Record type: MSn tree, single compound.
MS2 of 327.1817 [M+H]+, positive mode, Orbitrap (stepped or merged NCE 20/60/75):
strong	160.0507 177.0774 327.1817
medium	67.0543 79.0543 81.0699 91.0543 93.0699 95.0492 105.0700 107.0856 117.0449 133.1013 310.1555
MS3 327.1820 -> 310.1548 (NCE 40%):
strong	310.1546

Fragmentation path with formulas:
C18H23N4O2+ -(H3N)-> C18H20N3O2+
formula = C18H22N4O2
name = Peficitinib
smiles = NC(=O)c1cnc2[nH]ccc2c1NC1C2CC3CC1CC(O)(C3)C2
